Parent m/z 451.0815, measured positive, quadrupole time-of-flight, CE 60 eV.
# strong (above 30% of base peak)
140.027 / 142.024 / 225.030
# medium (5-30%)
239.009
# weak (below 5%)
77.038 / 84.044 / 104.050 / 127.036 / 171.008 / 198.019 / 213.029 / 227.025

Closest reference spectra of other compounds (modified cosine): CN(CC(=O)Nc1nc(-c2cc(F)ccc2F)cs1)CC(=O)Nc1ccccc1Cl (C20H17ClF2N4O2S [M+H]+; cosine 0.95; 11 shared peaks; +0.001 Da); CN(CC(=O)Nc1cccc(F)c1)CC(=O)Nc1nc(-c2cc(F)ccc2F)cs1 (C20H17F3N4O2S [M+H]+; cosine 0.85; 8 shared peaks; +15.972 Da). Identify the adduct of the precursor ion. [M+H]+. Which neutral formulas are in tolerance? C20H17ClF2N4O2S (+3.0 ppm), C12H21ClFN4O9P (+5.2 ppm), C15H11F5N6O5 (+6.9 ppm), C24H16ClFN2O4 (-9.0 ppm); 392 CHNOPSFCl formulas within 10 ppm. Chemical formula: C20H17ClF2N4O2S. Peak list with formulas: 225.030 C10H7F2N2S+, 213.029 C9H7F2N2S+, 198.019 C9H6F2NS+, 84.044 C4H6NO+. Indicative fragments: 77.038 = phenyl. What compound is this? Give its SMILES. CN(CC(=O)Nc1nc(-c2ccc(F)c(F)c2)cs1)CC(=O)Nc1ccccc1Cl.
